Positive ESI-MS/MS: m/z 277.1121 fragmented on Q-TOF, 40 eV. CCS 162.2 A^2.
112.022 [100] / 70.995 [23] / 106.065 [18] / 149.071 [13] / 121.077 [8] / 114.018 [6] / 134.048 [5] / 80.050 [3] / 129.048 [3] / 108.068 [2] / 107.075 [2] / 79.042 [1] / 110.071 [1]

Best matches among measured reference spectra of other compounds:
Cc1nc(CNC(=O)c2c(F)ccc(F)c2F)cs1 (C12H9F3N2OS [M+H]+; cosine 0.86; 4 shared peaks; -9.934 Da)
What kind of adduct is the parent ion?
[M+H]+
So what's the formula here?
C13H16N4OS
Major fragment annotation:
149.071 C8H9N2O+; 112.022 C5H6NS+; 106.065 C7H8N+
Annotated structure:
Cc1nc(CNC(=O)NC(C)c2ccncc2)cs1
